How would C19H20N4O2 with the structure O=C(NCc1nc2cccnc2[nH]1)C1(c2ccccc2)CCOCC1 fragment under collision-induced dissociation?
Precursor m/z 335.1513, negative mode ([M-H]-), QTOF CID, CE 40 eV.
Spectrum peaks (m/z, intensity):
>30% at m/z 173.0472.
5-30% at m/z 118.0410,131.0488,161.0968,335.1507.
<5% at m/z 145.0519.
Collision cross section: 185.7
